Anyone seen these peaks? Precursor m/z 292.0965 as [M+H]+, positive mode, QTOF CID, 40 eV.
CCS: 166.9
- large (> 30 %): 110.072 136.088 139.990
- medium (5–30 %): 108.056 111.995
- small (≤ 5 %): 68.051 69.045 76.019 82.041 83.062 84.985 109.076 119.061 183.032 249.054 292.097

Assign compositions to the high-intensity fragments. 139.990 C6H3ClNO+, 136.088 C7H10N3+, 111.995 C5H3ClN+, 110.072 C5H8N3+, 108.056 C5H6N3+, 82.041 C3H4N3+
Composition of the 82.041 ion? C3H4N3+
Which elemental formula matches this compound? C13H14ClN5O
Can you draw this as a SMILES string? CC(NC(=O)c1ccncc1Cl)c1nnc2n1CCC2
